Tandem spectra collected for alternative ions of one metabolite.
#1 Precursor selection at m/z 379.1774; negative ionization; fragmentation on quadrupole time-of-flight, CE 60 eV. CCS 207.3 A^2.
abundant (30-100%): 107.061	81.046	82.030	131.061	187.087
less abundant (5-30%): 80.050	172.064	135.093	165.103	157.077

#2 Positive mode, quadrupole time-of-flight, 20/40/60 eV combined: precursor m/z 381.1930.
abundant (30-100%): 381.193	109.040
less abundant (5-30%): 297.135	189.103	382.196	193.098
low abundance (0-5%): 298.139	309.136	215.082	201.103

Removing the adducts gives 380.1847 from 379.1774 as [M-H]-, 380.1857 from 381.1930 as [M+H]+.
1. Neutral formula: C21H24N4O3
2. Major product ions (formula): from the [M+H]+ precursor, 309.136 C17H17N4O2+; 297.135 C16H17N4O2+; 193.098 C10H13N2O2+; 189.103 C11H13N2O+; 109.040 C5H5N2O+
3. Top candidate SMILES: Cc1coc(-c2ccc(C)c(NC(=O)c3cnn(C4CCOCC4)c3C)c2)n1
